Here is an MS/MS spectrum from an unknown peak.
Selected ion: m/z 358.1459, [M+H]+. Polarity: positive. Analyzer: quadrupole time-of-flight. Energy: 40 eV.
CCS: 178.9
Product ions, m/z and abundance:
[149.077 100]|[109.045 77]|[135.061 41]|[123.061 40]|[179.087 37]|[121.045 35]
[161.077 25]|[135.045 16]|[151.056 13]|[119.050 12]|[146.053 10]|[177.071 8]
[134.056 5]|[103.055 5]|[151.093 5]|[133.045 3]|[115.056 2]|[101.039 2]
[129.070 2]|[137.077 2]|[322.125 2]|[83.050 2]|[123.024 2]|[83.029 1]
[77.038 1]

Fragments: 149.077 C10H10F+, 135.061 C9H8F+, 109.045 C7H6F+
Formula: C20H20FNO4
Groups: carboxylic acid; amide; benzene ring; aryl fluoride
Name: 3-({[4-(4-fluorophenyl)oxan-4-yl]formamido}methyl)benzoic acid
Smiles: O=C(O)c1cccc(CNC(=O)C2(c3ccc(F)cc3)CCOCC2)c1
